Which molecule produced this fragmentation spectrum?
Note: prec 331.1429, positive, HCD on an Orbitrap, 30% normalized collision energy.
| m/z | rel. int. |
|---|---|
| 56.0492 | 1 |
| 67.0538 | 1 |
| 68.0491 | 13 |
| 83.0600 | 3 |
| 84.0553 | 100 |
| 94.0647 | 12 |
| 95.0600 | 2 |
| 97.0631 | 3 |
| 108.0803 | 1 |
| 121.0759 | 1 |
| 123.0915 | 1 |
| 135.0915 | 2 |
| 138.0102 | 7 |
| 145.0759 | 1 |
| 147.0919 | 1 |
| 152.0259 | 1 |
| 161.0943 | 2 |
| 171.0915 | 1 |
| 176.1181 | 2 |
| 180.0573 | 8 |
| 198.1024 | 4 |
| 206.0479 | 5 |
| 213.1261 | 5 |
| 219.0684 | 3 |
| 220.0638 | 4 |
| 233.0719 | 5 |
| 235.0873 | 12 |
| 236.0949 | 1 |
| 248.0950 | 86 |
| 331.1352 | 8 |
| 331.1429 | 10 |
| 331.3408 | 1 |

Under [M+H]+, neutral M equals 331.1429 - 1.0073 = 330.1356 Da.
Got 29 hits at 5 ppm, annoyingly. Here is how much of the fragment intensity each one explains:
C16H19ClN6 -1.1 ppm, 98%
C13H22N4O4S -1.7 ppm, 93%
C11H16F2N8O2 -2.4 ppm, 97%
C12H20FN6O2P -4.0 ppm, 97%
The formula C16H19ClN6 best accounts for the observed fragments, at -1.1 ppm and RDBE 10.
Candidate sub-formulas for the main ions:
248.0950 C13H15ClN3+, loss of C3H5N3
235.0873 C12H14ClN3+, loss of C4H6N3
233.0719 C12H12ClN3+, loss of C4H8N3
213.1261 C13H15N3+, loss of C3H5ClN3
206.0479 C10H9ClN3+, loss of C6H11N3
94.0647 C6H8N+, loss of C10H12ClN5
84.0553 C3H6N3+, loss of C13H14ClN3
Substructure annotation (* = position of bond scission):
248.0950 *CNc1cnn(-c2ccccc2Cl)c1C(C)C
235.0873 *Nc1cnn(-c2ccccc2Cl)c1C(C)C
233.0719 *Nc1cnn(-c2ccccc2Cl)c1C(C)C
213.1261 *CNc1cnn(-c2ccccc2*)c1C(C)C
Pretty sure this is CC(C)c1c(NCc2cnnn2C)cnn1-c1ccccc1Cl - formula checks out as C16H19ClN6.
